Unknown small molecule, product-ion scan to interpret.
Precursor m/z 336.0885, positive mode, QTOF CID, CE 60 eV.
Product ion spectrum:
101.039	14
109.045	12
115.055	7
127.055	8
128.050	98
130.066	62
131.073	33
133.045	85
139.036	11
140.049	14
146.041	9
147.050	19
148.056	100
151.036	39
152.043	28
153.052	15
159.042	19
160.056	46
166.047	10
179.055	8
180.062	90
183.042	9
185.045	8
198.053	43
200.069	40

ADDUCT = [M+H]+
FORMULA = C14H16F3NO3S
SMILES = O=S(=O)(C1CC1)N1CCOC(c2ccccc2C(F)(F)F)C1
